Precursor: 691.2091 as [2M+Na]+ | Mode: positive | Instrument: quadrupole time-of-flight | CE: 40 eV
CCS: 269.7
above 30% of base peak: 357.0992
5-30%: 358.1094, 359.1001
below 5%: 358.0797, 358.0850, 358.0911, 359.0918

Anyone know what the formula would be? C15H18N4O3S
Interpreted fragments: 357.0992 C15H18N4NaO3S+
